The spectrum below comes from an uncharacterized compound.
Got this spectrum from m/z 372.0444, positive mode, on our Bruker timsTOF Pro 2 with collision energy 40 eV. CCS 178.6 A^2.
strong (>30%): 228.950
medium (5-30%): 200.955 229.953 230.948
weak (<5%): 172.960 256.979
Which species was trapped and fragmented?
[M+H]+
Uncharged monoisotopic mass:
371.0368
Write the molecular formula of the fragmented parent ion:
C15H19BrNO5+
What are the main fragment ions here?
256.979 C10H10BrO3+, 228.950 C8H6BrO3+, 200.955 C7H6BrO2+, 172.960 C6H6BrO+
Formula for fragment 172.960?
C6H6BrO+
Which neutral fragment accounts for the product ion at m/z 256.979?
C5H9NO2
Elemental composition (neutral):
C15H18BrNO5
How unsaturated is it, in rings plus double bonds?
7
Substructure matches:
carboxylic acid; amide; methoxy; benzene ring; pyrrolidine; aryl bromide
SMILES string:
CCOc1c(Br)cc(C(=O)N2CCCC2C(=O)O)cc1OC
